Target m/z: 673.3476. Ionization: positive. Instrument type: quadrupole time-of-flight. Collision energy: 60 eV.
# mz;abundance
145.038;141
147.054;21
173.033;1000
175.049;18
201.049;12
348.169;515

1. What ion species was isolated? [2M+Na]+
2. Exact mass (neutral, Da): 325.1790
3. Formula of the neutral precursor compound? C19H23N3O2
4. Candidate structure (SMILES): Cc1ccc(CN(C(=O)c2nc(C)c(C)[nH]c2=O)C2CC2)cc1C
